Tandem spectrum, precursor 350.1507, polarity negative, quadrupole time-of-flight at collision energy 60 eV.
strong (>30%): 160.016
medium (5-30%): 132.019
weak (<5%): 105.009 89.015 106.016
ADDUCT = [M-H]-
FORMULA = C20H21N3O3
PRECURSOR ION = C20H20N3O3-
SMILES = Cc1ccc(C2(C(=O)Nc3cnc4onc(C)c4c3)CCOCC2)cc1
